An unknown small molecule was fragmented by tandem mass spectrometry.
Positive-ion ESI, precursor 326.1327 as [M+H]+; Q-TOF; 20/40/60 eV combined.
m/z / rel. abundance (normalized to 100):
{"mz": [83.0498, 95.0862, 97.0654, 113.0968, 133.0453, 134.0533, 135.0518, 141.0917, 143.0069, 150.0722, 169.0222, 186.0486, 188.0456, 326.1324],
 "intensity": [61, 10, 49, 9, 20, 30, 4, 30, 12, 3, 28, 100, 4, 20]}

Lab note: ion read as [M+H]+, so M = 326.1327 - 1.0073 = 325.1254 Da.
Mass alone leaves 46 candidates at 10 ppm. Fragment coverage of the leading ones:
C15H20FN3O2S -1.9 ppm, 89%
C17H21ClFNO2 +2.9 ppm, 98%
C16H21FNO3P +3.4 ppm, 98%
C15H17F2N3O3 +5.0 ppm, 95%
C9H18F2N7O2P +8.2 ppm, 93%
The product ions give C17H21ClFNO2 and C16H21FNO3P the same support; formula: C17H21ClFNO2 (+2.9 ppm, RDBE 7).
Fragment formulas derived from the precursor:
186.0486 C9H10ClFN+, loss of C8H12O2
141.0917 C8H13O2+, loss of C9H9ClFN
134.0533 C9H7F+, loss of C8H15ClNO2
97.0654 C6H9O+, loss of C11H13ClFNO
83.0498 C5H7O+, loss of C12H15ClFNO
The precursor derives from N-[2-(2-chloro-6-fluorophenyl)cyclopropyl]-2-(oxan-4-yl)propanamide (C17H21ClFNO2), SMILES CC(C(=O)NC1CC1c1c(F)cccc1Cl)C1CCOCC1.
